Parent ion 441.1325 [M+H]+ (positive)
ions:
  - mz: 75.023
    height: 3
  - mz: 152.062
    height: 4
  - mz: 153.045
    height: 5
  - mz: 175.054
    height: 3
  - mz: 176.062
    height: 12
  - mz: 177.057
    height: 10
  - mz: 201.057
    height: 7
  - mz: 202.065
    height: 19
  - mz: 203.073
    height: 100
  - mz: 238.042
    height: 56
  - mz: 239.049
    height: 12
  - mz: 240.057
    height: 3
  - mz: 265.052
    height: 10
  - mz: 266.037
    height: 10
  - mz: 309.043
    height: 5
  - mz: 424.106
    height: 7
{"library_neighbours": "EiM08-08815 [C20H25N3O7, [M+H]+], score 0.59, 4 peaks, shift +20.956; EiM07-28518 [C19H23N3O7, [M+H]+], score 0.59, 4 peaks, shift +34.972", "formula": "C22H21ClN4O4", "smiles": "NC(=O)NCCCC(NC(=O)c1cc(-c2ccc(Cl)cc2)nc2ccccc12)C(=O)O", "name": "EiM08-22269", "instrument": "Orbitrap ID-X, MSn scans merged into one pseudo-MS2", "collision_energy": "merged NCE 20/30/40/60"}
